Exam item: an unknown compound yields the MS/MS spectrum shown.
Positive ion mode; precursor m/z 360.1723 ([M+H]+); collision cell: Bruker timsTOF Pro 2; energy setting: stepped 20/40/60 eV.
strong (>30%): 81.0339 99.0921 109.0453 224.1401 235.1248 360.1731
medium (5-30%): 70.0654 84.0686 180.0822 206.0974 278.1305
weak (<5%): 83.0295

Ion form [M+H]+; neutral M computed as 360.1723 - 1.0073 = 359.1650.
66 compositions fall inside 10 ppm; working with C19H22FN3O3 (+1.4 ppm; RDBE 10).
Subformula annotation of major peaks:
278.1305 C14H17FN3O2+, loss of C5H6O
235.1248 C13H16FN2O+, loss of C6H7NO2
206.0974 C12H13FNO+, loss of C7H10N2O2
180.0822 C10H11FNO+, loss of C9H12N2O2
109.0453 C7H6F+, loss of C12H17N3O3; fluorobenzyl
99.0921 C5H11N2+, loss of C14H12FNO3
84.0686 C4H8N2+, loss of C15H15FNO3
81.0339 C5H5O+, loss of C14H18FN3O2
70.0654 C4H8N+, loss of C15H15FN2O3
Our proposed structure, O=C(CN1CCN(C(=O)Cc2ccccc2F)CC1)NCc1ccco1, matches the formula C19H22FN3O3.
